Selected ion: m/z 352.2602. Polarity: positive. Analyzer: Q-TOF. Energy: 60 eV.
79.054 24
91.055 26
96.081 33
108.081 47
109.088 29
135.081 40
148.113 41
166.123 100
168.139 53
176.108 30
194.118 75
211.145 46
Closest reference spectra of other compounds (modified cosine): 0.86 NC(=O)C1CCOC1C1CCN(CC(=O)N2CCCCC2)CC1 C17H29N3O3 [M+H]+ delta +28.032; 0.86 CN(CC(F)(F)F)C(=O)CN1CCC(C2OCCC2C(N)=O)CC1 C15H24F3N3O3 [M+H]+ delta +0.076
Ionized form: [M+H]+
Possible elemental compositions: C12H33N9OS (+0.1 ppm), C19H33N3O3 (+2.1 ppm), C17H32F3N3O (+9.0 ppm); 17 CHNOPSFCl formulas within 10 ppm
What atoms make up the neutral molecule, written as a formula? C19H33N3O3
Exercise: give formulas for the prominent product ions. 211.145 C11H19N2O2+, 194.118 C11H16NO2+, 168.139 C10H18NO+, 166.123 C10H16NO+, 148.113 C10H14N+, 135.081 C9H11O+, 108.081 C7H10N+, 96.081 C6H10N+
Q: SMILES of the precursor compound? C(C(=O)N(C)C1CCCCC1)N1CCC(C2OCCC2C(N)=O)CC1
